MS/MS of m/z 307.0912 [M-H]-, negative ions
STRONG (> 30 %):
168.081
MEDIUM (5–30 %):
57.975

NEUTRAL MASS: 308.0983
FORMULA: C18H16N2OS
PRECURSOR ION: C18H15N2OS-
NAME: 1-(biphenyl-4-yl)-3-(furan-2-ylmethyl)thiourea
SMILES: S=C(NCc1ccco1)Nc1ccc(-c2ccccc2)cc1
INSTRUMENT: Orbitrap ID-X
COLLISION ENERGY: NCE 60
